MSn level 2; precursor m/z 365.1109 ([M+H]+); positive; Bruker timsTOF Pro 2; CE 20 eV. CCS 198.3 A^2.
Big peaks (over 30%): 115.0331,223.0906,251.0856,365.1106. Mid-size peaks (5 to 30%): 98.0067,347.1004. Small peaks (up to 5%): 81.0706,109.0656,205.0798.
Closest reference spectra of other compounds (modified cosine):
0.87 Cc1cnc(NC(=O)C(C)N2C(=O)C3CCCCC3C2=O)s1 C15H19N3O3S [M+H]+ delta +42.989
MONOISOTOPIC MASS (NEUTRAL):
364.1028
Which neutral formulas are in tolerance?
C18H15F3N2O3 (+0.4 ppm), C8H13F5N8O3 (+1.5 ppm), C16H20N4O2S2 (+2.4 ppm), C15H16N4O7 (+4.7 ppm); 129 CHNOPSFCl formulas within 10 ppm
What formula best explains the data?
C16H20N4O2S2
Formula, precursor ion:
C16H21N4O2S2+
Compound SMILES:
O=C(NCc1nccs1)C1CCC(C(=O)NCc2nccs2)CC1
Common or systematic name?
(1r,4r)-N1,N4-bis[(1,3-thiazol-2-yl)methyl]cyclohexane-1,4-dicarboxamide
